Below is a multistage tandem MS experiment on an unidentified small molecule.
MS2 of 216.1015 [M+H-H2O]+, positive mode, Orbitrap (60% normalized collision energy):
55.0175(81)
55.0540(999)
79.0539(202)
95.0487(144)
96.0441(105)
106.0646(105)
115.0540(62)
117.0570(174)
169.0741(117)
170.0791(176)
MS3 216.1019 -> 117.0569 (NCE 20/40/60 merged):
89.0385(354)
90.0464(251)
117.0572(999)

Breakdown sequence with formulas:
C13H14NO2+ -(C5H7O2)-> C8H7N+
1. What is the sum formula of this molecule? C13H15NO3
2. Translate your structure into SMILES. Cc1ccc(C(=O)O)cc1NC(=O)C1CCC1
